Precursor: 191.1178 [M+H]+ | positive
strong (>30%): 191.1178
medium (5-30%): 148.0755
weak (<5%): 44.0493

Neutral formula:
C11H14N2O
Main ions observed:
148.0755 C9H10NO+
Into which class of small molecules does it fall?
Cytisine and derivatives
Can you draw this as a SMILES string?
O=c1cccc2n1CC1CNCC2C1
What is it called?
Cytisine
Detected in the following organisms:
Laburnum anagyroides, Baptisia australis, among others
Instrument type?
Orbitrap ID-X
Energy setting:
NCE 20%
